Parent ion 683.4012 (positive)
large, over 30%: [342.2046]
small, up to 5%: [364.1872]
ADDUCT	[2M+H]+
FORMULA	C17H23N7O
INSTRUMENT	Bruker timsTOF Pro 2
COLLISION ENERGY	20 eV
CCS	252.6
